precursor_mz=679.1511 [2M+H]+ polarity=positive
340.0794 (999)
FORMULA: C14H17N3O3S2
INSTRUMENT: Bruker timsTOF Pro 2
COLLISION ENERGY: 20 eV
CCS: 239.1
